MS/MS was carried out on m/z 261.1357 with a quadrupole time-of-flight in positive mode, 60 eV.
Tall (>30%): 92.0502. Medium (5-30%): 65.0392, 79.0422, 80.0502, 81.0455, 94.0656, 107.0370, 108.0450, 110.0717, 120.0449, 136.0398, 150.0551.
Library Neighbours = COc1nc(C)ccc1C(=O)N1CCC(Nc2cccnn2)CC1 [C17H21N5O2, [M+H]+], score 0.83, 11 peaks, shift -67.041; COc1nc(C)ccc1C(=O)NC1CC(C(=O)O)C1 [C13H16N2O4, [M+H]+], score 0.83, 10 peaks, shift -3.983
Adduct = [M+H]+
Formula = C13H16N4O2
Smiles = COc1nc(C)ccc1C(=O)N(C)c1ccn(C)n1
